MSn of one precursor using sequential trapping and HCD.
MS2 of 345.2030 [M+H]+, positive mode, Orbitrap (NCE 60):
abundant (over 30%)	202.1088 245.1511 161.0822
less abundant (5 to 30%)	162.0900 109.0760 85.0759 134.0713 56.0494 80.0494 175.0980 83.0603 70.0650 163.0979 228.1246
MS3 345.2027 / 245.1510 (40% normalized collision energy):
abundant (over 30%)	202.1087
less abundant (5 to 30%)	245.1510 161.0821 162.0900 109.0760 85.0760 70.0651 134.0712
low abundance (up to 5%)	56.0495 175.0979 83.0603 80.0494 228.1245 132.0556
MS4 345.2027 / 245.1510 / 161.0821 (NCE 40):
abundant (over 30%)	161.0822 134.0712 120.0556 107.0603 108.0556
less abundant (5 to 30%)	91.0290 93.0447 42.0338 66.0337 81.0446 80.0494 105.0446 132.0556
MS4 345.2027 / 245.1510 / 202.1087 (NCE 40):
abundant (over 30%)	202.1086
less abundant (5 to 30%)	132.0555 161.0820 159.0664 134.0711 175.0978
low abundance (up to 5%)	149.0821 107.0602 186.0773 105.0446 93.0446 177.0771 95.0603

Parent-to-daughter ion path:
C17H25N6O2+, minus C5H8O2 gives C12H17N6+, minus C4H8N2 gives C8H9N4+
C17H25N6O2+, minus C5H8O2 gives C12H17N6+, minus C2H5N gives C10H12N5+
Formula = C17H24N6O2
Smiles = Cn1cc(-c2cncc(N3CCN(C(=O)OC(C)(C)C)CC3)n2)cn1
